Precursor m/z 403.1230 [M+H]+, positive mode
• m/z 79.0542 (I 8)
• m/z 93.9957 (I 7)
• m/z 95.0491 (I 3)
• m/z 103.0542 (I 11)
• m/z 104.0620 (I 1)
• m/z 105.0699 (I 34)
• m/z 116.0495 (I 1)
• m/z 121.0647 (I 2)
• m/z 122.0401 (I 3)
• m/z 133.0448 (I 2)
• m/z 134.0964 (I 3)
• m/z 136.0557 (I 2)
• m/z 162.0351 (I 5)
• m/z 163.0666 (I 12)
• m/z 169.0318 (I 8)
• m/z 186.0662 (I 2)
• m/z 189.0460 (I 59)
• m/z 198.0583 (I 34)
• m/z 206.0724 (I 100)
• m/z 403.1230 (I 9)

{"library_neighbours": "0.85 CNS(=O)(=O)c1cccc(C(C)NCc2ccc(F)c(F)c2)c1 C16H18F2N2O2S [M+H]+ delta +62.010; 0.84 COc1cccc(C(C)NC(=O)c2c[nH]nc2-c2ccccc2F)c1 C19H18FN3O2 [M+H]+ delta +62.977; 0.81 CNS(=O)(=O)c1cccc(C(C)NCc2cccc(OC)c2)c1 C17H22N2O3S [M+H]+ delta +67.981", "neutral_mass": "402.1162", "candidate_formulas": "C19H19FN4O3S (-1.2 ppm), C12H16F2N10O2S (+2.7 ppm), C13H25Cl2FN6OS (-3.6 ppm); 91 CHNOPSFCl formulas within 5 ppm", "formula": "C19H19FN4O3S", "fragments": "206.0724 C10H9FN3O+; 198.0583 C9H12NO2S+; 189.0460 C10H6FN2O+", "smiles": "CNS(=O)(=O)c1cccc(C(C)NC(=O)c2cn[nH]c2-c2ccccc2F)c1", "instrument": "Orbitrap ID-X", "collision_energy": "NCE 20/30/60 merged"}
